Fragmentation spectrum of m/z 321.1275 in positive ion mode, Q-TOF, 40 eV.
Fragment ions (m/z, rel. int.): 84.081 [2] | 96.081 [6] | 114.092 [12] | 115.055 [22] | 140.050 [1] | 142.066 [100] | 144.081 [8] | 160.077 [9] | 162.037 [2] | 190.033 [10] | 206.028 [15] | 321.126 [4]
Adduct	[M+H]+
Neutral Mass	320.1195
Precursor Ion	C16H21N2O3S+
Fragments	206.028 C10H8NO2S+; 190.033 C10H8NOS+; 144.081 C10H10N+; 142.066 C10H8N+; 114.092 C6H12NO+; 96.081 C6H10N+
Formula	C16H20N2O3S
Rdbe	8
Groups	alcohol, sulfonamide, benzene ring, pyridine, pyrrolidine
Smiles	Cc1cnc2c(S(=O)(=O)N3CC(C)C(CO)C3)cccc2c1
